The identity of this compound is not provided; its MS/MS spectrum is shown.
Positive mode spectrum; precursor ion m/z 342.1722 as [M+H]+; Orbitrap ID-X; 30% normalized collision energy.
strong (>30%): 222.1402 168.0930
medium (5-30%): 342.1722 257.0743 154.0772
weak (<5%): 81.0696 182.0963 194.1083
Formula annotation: C18H20FN5O
Structure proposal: CCc1ncnc(N2CCCC(COc3cc(C#N)ccn3)C2)c1F
